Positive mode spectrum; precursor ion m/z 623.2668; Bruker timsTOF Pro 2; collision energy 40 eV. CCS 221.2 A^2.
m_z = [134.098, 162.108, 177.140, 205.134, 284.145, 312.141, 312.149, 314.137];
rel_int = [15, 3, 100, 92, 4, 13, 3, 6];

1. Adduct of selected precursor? [2M+H]+
2. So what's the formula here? C14H21N3O3S
3. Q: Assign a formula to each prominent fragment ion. 205.134 C12H17N2O+, 134.098 C9H12N+
4. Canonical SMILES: CCNS(=O)(=O)N1CCCNC(=O)C1Cc1ccccc1
